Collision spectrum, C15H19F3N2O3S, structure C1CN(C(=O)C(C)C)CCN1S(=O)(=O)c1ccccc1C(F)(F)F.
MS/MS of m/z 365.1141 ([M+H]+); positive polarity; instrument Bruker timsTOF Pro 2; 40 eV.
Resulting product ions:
LARGE (30-100%)	295.0720 86.0838 85.0761
MEDIUM (5-30%)	83.0604
SMALL (0-5%)	297.0685 211.1046 88.0753 71.0490 68.0497
Collision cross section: 172.8
